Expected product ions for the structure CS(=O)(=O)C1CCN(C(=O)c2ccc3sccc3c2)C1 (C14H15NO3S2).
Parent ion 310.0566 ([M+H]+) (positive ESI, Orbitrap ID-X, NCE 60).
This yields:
HIGH (30-100%): 151.0212, 161.0056
MID (5-30%): 89.0383, 133.0106
LOW (0-5%): 109.0104
